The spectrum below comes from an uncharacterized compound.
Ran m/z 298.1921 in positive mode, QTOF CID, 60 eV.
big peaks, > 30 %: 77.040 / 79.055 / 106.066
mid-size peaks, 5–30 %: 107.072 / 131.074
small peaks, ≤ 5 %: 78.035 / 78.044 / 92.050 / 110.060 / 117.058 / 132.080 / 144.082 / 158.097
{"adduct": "[M+H]+", "neutral_mass": "297.1841", "fragments": "132.080 C9H10N+, 131.074 C9H9N+, 106.066 C7H8N+, 79.055 C6H7+, 77.040 C6H5+", "formula": "C18H23N3O", "name": "5-methyl-2-({4-[(3-methylpyridin-2-yl)oxy]piperidin-1-yl}methyl)pyridine", "smiles": "C1CC(Oc2ncccc2C)CCN1Cc1ccc(C)cn1"}
